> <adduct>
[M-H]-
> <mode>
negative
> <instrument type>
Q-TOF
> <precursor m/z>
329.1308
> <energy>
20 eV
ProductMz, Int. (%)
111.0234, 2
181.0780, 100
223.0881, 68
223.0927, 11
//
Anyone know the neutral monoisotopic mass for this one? 330.1380. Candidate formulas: C18H19FN2O3 (+0.3 ppm), C21H18N2O2 (+3.8 ppm), C15H26ClF3S (-4.6 ppm), C11H16F2N8O2 (+5.0 ppm), C14H15FN8O (+8.5 ppm); 60 CHNOPSFCl formulas within 10 ppm. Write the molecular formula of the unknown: C18H19FN2O3. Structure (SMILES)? N(Cc1ccccc1Oc1ccccc1F)C(=O)CN(C)C(C)=O. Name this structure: N-{[2-(2-fluorophenoxy)phenyl]methyl}-2-(N-methylacetamido)acetamide.
